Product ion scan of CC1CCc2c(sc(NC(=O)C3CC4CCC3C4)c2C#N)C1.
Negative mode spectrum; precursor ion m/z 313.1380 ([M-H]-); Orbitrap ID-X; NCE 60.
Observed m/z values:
148.0089:18[C7H4N2S-] 149.0167:29[C7H5N2S-] 164.0527:28[C9H10NS-] 176.0035:14[C8H4N2OS-] 190.0556:100[C10H10N2S-] 271.0890:22 313.1359:24[C18H21N2OS-]
